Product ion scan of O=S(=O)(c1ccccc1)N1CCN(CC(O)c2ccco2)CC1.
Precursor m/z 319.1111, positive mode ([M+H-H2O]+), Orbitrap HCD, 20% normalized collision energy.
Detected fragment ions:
ion 178.110: 100; ion 319.111: 87; ion 162.974: 21; ion 180.984: 20; ion 177.102: 3; ion 198.994: 2
